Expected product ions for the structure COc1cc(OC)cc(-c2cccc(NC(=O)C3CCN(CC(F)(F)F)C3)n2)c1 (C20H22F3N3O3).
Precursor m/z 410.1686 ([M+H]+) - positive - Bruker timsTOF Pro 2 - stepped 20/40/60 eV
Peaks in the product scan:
110.022: 22 (C3H3F3N+) | 152.069: 56 (C6H9F3N+) | 180.064: 11 (C7H9F3NO+) | 214.086: 9 (C13H12NO2+) | 216.090: 15 | 231.114: 68 |
243.114: 10 | 410.170: 100 (C20H23F3N3O3+)
